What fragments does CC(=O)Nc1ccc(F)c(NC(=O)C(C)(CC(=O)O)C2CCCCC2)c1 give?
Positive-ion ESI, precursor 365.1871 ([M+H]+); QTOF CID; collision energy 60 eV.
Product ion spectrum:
> m/z 194.0976 rel 59 label C11H13FNO+
> m/z 179.0759 rel 9 label C10H10FNO+
> m/z 154.1226 rel 20 label C9H16NO+
> m/z 153.1401 rel 8
> m/z 153.0454 rel 5 label C7H6FN2O+
> m/z 149.0709 rel 5 label C8H9N2O+
> m/z 134.0388 rel 7
> m/z 133.1003 rel 9 label C10H13+
> m/z 128.0491 rel 7
> m/z 127.0673 rel 46 label C6H8FN2+
> m/z 123.0607 rel 100
> m/z 110.0403 rel 18 label C6H5FN+
> m/z 109.1021 rel 25 label C8H13+
> m/z 107.0611 rel 23
> m/z 103.0548 rel 18
> m/z 83.0857 rel 34 label C6H11+
> m/z 79.0554 rel 5
> m/z 77.0396 rel 14
> m/z 67.0549 rel 5 label C5H7+
